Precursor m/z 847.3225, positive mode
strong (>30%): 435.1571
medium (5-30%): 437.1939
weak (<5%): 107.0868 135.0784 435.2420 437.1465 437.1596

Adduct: [2M+Na]+
Formula: C22H25ClN4O2
Smiles: C1CCCCC12CN(C(=O)c1ccnc(-c3ccc(Cl)cc3)n1)CCN2C(C)=O
Instrument: Bruker timsTOF Pro 2
Collision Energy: 60 eV
Ccs: 280.9
